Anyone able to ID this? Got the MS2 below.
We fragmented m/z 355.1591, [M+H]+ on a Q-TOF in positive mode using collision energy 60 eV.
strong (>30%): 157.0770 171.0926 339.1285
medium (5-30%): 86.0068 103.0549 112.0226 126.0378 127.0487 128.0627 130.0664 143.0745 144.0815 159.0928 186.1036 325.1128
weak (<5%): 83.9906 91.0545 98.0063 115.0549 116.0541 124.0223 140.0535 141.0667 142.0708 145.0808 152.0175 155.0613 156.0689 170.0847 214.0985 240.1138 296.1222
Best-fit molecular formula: C19H22N4OS
Propose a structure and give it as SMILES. Cn1nccc1-c1ccc(CNC(=O)c2cnc(C(C)(C)C)s2)cc1
